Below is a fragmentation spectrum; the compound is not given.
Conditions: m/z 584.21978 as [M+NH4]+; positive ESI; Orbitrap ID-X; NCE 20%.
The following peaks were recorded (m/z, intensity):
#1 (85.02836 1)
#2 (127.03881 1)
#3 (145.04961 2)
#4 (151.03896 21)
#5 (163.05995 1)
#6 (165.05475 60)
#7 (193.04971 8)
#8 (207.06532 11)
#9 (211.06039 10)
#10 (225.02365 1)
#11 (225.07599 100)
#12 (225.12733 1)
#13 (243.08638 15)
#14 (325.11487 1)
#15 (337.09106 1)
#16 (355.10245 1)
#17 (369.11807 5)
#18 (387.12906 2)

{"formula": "C23H34O16", "np_class": "Terpenoids; Monoterpenoids; Secoiridoid monoterpenoids", "smiles": "CC=C1C(OC2OC(CO)C(O)C(O)C2O)OC=C(C(=O)OC)C1CC(=O)OC1OC(CO)C(O)C(O)C1O", "name": "Methyl glucooleoside", "main_family": "Oleaceae"}
